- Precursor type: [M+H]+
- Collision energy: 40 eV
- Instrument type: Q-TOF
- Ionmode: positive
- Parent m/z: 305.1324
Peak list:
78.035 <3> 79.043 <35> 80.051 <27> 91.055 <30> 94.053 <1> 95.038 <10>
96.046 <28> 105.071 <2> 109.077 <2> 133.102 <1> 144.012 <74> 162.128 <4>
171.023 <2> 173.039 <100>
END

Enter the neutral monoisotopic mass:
304.1245
Composition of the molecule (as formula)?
C16H20N2O2S
Informative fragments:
91.055 = benzyl/tropylium
Suggested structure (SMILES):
CC(C)C(c1ccccc1)N(C)S(=O)(=O)c1cccnc1
